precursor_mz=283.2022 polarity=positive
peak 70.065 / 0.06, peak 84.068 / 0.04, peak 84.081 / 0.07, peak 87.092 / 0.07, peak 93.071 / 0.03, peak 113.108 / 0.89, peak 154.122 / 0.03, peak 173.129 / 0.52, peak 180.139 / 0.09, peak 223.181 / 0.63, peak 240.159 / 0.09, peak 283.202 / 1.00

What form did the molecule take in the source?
[M+H]+
Monoisotopic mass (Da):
282.1943
Candidate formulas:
C8H26N8OS (-0.4 ppm), C15H26N2O3 (+2.1 ppm), C10H27ClN6O (+5.1 ppm), C8H23FN8O2 (+7.5 ppm), C15H26F4 (-7.6 ppm); 10 CHNOPSFCl formulas within 10 ppm
Anyone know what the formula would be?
C15H26N2O3
Which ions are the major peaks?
223.181 C13H23N2O+, 173.129 C8H17N2O2+, 113.108 C6H13N2+
Which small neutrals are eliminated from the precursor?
C2H4O2 (acetic acid) to 223.181
Functional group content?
carboxylic acid, amide, tertiary amine, piperazine
2D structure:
CC(CC(=O)O)N1CCN(C(=O)CCC2CCC2)CC1
MS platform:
Bruker timsTOF Pro 2
Energy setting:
20/40/60 eV combined
Collision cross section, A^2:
175.2
